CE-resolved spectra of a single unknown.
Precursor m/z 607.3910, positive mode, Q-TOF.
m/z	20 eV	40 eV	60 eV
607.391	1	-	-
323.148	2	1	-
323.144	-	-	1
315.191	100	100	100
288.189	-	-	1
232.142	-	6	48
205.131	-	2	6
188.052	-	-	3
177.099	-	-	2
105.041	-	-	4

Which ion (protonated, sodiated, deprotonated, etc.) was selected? [2M+Na]+. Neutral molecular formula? C14H24N6O. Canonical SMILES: CCC1(CNC(=O)NCc2nnnn2C2CC2)CCCC1.
